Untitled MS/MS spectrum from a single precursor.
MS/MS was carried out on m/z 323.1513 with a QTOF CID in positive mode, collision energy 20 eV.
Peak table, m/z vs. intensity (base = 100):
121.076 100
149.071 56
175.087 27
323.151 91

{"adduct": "[M+H]+", "precursor_ion": "C18H19N4O2+", "fragments": "175.087 C10H11N2O+; 149.071 C8H9N2O+; 121.076 C7H9N2+", "formula": "C18H18N4O2", "groups": "amide, nitrile, benzene ring, pyrazole", "smiles": "N#Cc1ccc(OC2CN(C(=O)C3CCCc4cn[nH]c43)C2)cc1"}
